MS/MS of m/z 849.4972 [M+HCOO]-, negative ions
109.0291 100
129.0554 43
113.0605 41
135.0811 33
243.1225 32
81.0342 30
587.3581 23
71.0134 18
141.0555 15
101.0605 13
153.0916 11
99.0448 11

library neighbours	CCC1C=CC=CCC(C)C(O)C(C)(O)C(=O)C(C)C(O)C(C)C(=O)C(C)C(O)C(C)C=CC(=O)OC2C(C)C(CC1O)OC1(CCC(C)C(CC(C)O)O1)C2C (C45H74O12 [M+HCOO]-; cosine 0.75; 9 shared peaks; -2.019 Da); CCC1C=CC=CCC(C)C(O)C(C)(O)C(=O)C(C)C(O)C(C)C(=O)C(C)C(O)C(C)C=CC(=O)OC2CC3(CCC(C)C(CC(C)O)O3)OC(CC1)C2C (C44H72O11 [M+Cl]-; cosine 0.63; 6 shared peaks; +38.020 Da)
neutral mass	804.5024
formula	C45H72O12
fragments	587.3581 C34H51O8-; 141.0555 C7H9O3-; 135.0811 C9H11O-; 129.0554 C6H9O3-; 113.0605 C6H9O2-; 109.0291 C6H5O2-; 81.0342 C5H5O-; 71.0134 C3H3O2-
rdbe	10
class	Macrolides and analogues
np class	Polyketides; Macrolides
smiles	CCC1C=CC=CCC(C)C(O)C(C)(O)C(=O)C(C)C(O)C(C)C(=O)C(C)C(O)C(C)C=CC(=O)OC2C(C)C(CC1)OC1(OC(CC(C)O)C(C)CC1=O)C2C
name	Oligomycin B
main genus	Streptomyces
instrument	Orbitrap ID-X
collision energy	stepped or merged NCE 15/20/60
